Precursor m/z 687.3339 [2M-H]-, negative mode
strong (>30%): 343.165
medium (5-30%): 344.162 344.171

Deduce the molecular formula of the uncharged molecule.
C17H23F3N2O2
Double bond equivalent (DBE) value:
6
Instrument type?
Bruker timsTOF Pro 2
CE:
stepped 20/40/60 eV
Collision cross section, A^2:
259.1
